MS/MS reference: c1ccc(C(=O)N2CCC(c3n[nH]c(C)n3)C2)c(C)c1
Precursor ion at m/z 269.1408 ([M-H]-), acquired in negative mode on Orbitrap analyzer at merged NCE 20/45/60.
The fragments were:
high	122.0718 [C6H8N3-]; 269.1408 [C15H17N4O-]
low	108.0562 [C5H6N3-]; 121.0641 [C6H7N3-]; 134.0719 [C7H8N3-]; 151.0983 [C7H11N4-]
